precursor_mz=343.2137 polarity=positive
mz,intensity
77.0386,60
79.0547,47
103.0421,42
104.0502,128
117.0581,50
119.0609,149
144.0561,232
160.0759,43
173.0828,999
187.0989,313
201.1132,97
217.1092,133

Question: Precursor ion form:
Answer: [M+H]+
Question: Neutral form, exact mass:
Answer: 342.2056
Question: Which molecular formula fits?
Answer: C19H26N4O2
Question: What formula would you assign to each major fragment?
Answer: 217.1092 C11H13N4O+; 201.1132 C11H13N4+; 187.0989 C10H11N4+; 173.0828 C9H9N4+; 144.0561 C8H6N3+; 79.0547 C6H7+; 77.0386 C6H5+
Question: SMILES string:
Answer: CC1(Cn2c(-c3ccccc3)nnc2N2CCCOCC2)CCCO1
Question: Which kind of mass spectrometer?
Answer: Bruker timsTOF Pro 2
Question: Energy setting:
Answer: 60 eV
Question: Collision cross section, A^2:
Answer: 178.5
